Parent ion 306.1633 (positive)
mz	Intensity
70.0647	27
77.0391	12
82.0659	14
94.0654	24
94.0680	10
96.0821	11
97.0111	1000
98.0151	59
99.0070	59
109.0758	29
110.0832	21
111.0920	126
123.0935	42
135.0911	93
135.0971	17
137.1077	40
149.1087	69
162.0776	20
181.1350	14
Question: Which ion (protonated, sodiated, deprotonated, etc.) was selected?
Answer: [M+H]+
Question: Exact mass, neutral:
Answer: 305.1562
Question: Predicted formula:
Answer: C16H23N3OS
Question: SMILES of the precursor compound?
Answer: Cc1nn(C)c(C)c1C1OCCC1CNCc1ccsc1
Question: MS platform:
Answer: Bruker timsTOF Pro 2
Question: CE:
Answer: 60 eV
Question: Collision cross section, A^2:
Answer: 166.9
